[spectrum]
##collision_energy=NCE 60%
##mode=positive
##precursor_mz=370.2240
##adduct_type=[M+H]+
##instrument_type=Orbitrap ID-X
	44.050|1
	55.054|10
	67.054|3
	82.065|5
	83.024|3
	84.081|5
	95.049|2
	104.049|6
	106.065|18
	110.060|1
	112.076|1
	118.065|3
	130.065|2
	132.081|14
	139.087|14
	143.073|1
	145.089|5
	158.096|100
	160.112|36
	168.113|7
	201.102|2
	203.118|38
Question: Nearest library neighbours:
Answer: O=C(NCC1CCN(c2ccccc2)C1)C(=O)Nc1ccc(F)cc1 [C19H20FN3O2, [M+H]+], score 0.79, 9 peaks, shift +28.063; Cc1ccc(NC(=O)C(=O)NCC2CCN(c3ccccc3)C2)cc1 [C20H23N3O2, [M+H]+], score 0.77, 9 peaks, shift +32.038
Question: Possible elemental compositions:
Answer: C20H27N5O2 (+0.7 ppm), C12H31N7O4S (+2.4 ppm), C19H31NO6 (+4.3 ppm); 18 CHNOPSFCl formulas within 5 ppm
Question: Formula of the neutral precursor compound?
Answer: C20H27N5O2
Question: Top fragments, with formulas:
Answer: 203.118 C12H15N2O+; 160.112 C11H14N+; 158.096 C11H12N+
Question: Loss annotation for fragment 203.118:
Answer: C8H13N3O
Question: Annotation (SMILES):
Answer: Cc1noc(C2CCCN(C(=O)NCC3CCN(c4ccccc4)C3)C2)n1
